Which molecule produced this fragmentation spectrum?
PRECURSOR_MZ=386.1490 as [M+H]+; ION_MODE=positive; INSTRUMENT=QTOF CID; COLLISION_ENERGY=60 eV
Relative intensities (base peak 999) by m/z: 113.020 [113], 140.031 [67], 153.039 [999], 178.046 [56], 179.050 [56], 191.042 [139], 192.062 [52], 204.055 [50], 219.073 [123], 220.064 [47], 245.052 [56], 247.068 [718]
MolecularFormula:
C18H19F4N3O2
What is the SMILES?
FC(F)CN(CCOC)C(=O)c1nn(-c2ccc(F)c(F)c2)c2c1CCC2
